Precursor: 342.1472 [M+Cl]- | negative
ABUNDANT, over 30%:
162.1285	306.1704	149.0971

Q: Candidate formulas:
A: C15H27F2NOS (-1.1 ppm), C11H26N5O3P (+1.5 ppm), C17H25NO4 (-1.8 ppm), C18H26FNS (+2.6 ppm), C10H22FN7O3 (+3.2 ppm); 7 CHNOPSFCl formulas within 5 ppm
Q: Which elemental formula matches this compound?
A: C17H25NO4
Q: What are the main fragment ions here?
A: 306.1704 C17H24NO4-; 162.1285 C11H16N-; 149.0971 C10H13O-
Q: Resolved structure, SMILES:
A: C(C)(Oc1cccc(C(C)(C)C)c1)C(=O)N(C)CCC(=O)O
Q: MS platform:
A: Orbitrap ID-X, MSn scans merged into one pseudo-MS2
Q: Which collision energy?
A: merged NCE 15/20/40/60
